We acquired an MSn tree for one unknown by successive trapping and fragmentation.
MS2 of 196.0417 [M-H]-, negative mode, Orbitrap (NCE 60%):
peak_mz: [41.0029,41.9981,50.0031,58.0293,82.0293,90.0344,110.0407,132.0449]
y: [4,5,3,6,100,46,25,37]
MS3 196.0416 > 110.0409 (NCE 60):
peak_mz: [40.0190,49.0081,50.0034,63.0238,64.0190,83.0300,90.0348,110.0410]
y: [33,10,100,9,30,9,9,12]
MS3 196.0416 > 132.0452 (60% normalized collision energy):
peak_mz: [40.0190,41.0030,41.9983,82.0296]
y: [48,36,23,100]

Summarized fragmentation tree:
C9H7FNO3- -(C3H2O3)-> C6H5FN-
C9H7FNO3- -(CHFO2)-> C8H6NO-
formula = C9H8FNO3
name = 5-acetamido-2-fluorobenzoic acid
smiles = CC(=O)Nc1ccc(F)c(C(=O)O)c1
